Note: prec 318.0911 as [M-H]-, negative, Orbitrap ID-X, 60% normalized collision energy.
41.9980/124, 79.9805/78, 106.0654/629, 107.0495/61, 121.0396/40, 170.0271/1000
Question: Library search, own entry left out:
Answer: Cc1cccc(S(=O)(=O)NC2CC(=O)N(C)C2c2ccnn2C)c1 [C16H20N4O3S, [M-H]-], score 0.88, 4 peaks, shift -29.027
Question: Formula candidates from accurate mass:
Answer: C13H19FNO5P (-0.3 ppm), C13H19F2N3S2 (-1.5 ppm), C15H17N3O3S (-2.1 ppm), C11H20ClF2NO5 (-4.5 ppm); 29 CHNOPSFCl formulas within 5 ppm
Question: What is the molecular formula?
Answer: C15H17N3O3S
Question: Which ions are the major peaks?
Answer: 170.0271 C7H8NO2S-, 121.0396 C6H5N2O-, 79.9805 H2NO2S-, 41.9980 CNO-
Question: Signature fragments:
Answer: 41.9980 = cyanate
Question: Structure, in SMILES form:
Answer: c1cccc(C(=O)NCCNS(=O)(=O)c2ccc(C)cc2)n1
